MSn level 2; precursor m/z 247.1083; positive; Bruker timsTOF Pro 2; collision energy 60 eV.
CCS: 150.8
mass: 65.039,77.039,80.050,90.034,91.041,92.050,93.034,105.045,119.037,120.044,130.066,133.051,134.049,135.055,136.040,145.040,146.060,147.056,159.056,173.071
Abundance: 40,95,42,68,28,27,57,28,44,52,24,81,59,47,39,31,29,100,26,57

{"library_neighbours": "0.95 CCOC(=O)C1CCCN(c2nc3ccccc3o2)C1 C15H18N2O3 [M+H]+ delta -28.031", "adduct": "[M+H]+", "candidate_formulas": "C5H16ClFN6O2 (+1.2 ppm), C8H17F3N2OS (-1.4 ppm), C13H14N2O3 (+2.4 ppm); 16 CHNOPSFCl formulas within 10 ppm", "formula": "C13H14N2O3", "fragments": "173.071 C10H9N2O+; 147.056 C8H7N2O+; 134.049 C7H6N2O+; 90.034 C6H4N+; 77.039 C6H5+", "smiles": "c12ccccc1oc(N1CCCC(C(=O)O)C1)n2"}
